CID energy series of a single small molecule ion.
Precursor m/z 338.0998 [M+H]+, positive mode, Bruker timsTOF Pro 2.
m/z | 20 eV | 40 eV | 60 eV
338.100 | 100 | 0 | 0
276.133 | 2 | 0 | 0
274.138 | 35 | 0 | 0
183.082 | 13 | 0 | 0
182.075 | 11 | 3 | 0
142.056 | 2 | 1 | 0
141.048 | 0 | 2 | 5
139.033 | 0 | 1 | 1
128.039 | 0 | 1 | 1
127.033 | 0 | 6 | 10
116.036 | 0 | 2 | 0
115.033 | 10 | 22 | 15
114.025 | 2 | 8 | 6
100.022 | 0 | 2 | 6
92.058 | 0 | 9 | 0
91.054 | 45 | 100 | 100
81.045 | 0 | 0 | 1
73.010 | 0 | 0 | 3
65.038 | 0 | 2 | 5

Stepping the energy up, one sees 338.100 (C15H20N3O2S2+) lose its lead to 91.054 (C7H7+).
fragments	182.075 C8H12N3S+; 115.033 C4H7N2S+; 91.054 C7H7+
formula	C15H19N3O2S2
smiles	Cc1cnc(N2CCN(S(=O)(=O)Cc3ccccc3)CC2)s1
